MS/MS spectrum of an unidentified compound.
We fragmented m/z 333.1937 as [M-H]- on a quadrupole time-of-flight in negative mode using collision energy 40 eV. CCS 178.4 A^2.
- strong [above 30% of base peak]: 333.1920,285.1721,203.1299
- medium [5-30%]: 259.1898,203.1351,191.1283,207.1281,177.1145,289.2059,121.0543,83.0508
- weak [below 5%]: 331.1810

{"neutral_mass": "334.2005", "precursor_ion": "C17H25N4O3-", "fragments": "289.2059 C16H25N4O-, 285.1721 C16H21N4O-, 207.1281 C10H15N4O-, 177.1145 C9H13N4-, 121.0543 C5H5N4-", "neutral_losses": "CO2 (carbon dioxide) to 289.2059", "formula": "C17H26N4O3", "rdbe": "7", "groups": "carboxylic acid; alcohol; aniline nitrogen; piperidine; pyrimidine", "smiles": "O=C(O)C1CCC(Nc2cc(N3CCCC(CO)C3)ncn2)CC1"}
